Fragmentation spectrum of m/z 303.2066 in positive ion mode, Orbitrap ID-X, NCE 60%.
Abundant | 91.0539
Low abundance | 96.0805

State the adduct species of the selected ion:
[M+H]+
Formula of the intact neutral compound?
C18H26N2O2
How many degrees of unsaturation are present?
7
Functional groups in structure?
tertiary amine, carbamate, benzene ring, pyrrolidine
What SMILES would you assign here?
CC(C)(C)OC(=O)N1CCC2(CN(Cc3ccccc3)C2)C1
